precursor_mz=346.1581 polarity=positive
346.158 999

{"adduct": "[M+H]+", "neutral_mass": "345.1511", "formula": "C18H23N3O2S", "rdbe": "9", "instrument": "Orbitrap ID-X", "collision_energy": "NCE 20"}
